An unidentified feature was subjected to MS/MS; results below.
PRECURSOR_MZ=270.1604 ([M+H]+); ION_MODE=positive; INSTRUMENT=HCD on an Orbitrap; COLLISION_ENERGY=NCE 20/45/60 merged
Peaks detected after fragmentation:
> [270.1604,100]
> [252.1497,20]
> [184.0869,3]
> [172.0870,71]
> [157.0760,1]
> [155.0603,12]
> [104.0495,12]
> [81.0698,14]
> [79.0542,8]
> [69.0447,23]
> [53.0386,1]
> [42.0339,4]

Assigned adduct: [M+H]+. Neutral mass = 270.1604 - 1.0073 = 269.1531 Da.
The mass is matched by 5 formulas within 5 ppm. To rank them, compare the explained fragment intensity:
C16H19N3O +1.2 ppm, 100%
C13H20FN3O2 -3.1 ppm, 37%
C8H23N5O3S +3.6 ppm, 24%
C14H24NO2P -5.0 ppm, 23%
C8H21ClFN7 +0.1 ppm, 2%
Formula C16H19N3O matches the most product ion signal (+1.2 ppm, 9 rings plus double bonds).
Key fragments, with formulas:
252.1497 C16H18N3+, loss of water (H2O)
184.0869 C11H10N3+, loss of C5H10O
172.0870 C10H10N3+, loss of C6H10O
155.0603 C10H7N2+, loss of C6H13NO
81.0698 C6H9+, loss of C10H11N3O
79.0542 C6H7+, loss of C10H13N3O
42.0339 C2H4N+, loss of C14H16N2O
The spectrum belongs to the C16H19N3O compound OC1CCCCC1Nc1ccnc(-c2ccccc2)n1.
